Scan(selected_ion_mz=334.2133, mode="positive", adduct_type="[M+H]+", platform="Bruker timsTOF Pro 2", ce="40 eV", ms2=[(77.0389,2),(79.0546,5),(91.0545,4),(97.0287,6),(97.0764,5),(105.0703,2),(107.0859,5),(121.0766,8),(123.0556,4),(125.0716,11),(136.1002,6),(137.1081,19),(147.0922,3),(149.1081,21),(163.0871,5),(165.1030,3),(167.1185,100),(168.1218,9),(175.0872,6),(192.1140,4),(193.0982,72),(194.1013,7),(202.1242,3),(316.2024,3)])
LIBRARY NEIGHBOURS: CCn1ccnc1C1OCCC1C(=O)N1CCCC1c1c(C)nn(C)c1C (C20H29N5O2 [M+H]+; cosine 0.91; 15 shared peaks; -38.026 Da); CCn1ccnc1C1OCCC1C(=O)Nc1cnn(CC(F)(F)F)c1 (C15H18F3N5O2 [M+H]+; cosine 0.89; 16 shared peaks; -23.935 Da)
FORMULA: C18H27N3O3
FRAGMENTS: 193.0982 C10H13N2O2+, 175.0872 C10H11N2O+, 167.1185 C9H15N2O+, 149.1081 C9H13N2+, 137.1081 C8H13N2+, 136.1002 C8H12N2+, 125.0716 C6H9N2O+, 121.0766 C7H9N2+
RDBE: 7
GROUPS: amide; alcohol; imidazole
SMILES: CCn1ccnc1C1OCCC1C(=O)NCC1(C2(O)CCC2)CC1
NAME: (2R,3R)-2-(1-ethyl-1H-imidazol-2-yl)-N-{[1-(1-hydroxycyclobutyl)cyclopropyl]methyl}oxolane-3-carboxamide
